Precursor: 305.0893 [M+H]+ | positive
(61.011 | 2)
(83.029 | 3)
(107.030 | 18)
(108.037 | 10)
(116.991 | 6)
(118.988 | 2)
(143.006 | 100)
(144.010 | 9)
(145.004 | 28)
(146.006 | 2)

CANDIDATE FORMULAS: C8H15F3N4O3S (+1.1 ppm), C13H18ClFN2OS (+2.6 ppm), C9H17FO10 (+4.8 ppm), C12H13N6O2P (-5.7 ppm), C18H12N2O3 (-9.1 ppm); 63 CHNOPSFCl formulas within 10 ppm
FORMULA: C13H18ClFN2OS
PRECURSOR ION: C13H19ClFN2OS+
FRAGMENTS: 143.006 C7H5ClF+, 108.037 C7H5F+, 107.030 C7H4F+
SMILES: CSCCC(N)C(=O)N(C)Cc1ccc(Cl)c(F)c1
NAME: (2S)-2-amino-N-[(4-chloro-3-fluorophenyl)methyl]-N-methyl-4-(methylsulfanyl)butanamide
INSTRUMENT: Bruker timsTOF Pro 2
COLLISION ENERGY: 60 eV
CCS: 173.1
